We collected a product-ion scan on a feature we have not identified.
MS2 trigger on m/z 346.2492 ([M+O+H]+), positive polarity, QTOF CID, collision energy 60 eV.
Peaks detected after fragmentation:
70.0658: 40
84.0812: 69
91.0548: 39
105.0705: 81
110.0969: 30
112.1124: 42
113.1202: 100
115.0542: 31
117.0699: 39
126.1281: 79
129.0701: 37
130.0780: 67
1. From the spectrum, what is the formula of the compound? C20H31N3O
2. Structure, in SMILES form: c1ccc(C2CC(NC(=O)NCC3CCCCN(C)C3)C2)c(C)c1
